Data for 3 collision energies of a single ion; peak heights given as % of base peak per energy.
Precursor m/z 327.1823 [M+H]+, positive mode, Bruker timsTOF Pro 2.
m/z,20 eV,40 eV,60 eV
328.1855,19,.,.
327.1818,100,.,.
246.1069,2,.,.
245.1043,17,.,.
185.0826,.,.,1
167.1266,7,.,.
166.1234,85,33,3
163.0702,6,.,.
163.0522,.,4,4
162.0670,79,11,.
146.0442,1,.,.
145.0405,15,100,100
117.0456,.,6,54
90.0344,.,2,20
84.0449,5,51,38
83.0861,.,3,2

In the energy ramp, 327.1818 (C18H23N4O2+) starts as the base peak and 145.0405 (C8H5N2O+) ends as it.
Q: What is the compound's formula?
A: C18H22N4O2
Q: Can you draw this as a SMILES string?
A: O=C(NC1CC(=O)N(C2CCCCC2)C1)c1cn2ccccc2n1
